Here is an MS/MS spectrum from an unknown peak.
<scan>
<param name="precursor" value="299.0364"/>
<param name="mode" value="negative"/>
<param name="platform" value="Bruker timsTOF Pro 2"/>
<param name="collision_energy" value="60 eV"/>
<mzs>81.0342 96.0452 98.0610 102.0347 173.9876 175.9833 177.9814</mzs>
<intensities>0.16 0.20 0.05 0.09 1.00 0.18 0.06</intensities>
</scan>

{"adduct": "[M-H]-", "formula": "C13H14Cl2N2O2", "smiles": "Cc1c(Cl)cc(NC(=O)C2CCCC(=O)N2)cc1Cl"}
